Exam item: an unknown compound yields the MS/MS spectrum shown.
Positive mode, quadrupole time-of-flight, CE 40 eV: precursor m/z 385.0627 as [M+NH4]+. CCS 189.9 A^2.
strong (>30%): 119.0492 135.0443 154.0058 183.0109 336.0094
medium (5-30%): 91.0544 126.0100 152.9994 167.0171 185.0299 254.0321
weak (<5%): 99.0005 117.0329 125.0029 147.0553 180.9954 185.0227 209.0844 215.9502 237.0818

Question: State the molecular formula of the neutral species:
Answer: C16H14ClNO5S
Question: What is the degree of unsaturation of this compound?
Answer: 10
Question: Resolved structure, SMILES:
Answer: COC(=O)c1cc(NS(=O)(=O)c2ccc3c(c2)CCO3)ccc1Cl
